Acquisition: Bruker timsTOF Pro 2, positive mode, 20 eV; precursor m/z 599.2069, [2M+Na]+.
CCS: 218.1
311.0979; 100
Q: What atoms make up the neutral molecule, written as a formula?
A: C13H15F3N2O2
Q: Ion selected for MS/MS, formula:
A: C26H30F6N4NaO4+
